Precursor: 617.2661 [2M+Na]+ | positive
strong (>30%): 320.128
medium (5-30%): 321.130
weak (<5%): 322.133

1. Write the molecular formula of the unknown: C15H20FNO4
2. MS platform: Bruker timsTOF Pro 2
3. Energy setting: 20 eV
4. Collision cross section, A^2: 253.7
